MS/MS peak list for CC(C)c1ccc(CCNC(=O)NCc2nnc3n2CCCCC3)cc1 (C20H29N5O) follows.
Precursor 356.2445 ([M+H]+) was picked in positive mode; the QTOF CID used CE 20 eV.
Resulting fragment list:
**major, over 30%** 356.245 [C20H30N5O+], 193.109 [C9H13N4O+], 167.130 [C8H15N4+]
**moderate, 5 to 30%** 150.103 [C8H12N3+]
CCS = 186.7
